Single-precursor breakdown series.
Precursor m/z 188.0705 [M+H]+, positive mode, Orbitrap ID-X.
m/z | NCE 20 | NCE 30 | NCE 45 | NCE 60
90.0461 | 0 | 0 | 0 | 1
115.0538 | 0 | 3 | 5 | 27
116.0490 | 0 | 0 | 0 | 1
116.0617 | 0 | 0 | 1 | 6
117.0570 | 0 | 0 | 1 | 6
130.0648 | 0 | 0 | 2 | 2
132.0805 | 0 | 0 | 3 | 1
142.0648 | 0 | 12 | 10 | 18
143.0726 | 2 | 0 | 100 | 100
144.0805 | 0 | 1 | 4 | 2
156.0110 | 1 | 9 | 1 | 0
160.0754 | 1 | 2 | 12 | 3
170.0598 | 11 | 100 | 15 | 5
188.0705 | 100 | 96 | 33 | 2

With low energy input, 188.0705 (C11H10NO2+) is the prominent product ion; with high energy input, 143.0726 (C10H9N+) is.
{"formula": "C11H9NO2", "name": "2-(QUINOLIN-3-YL)ACETIC ACID", "smiles": "c1ccc2ncc(CC(=O)O)cc2c1"}
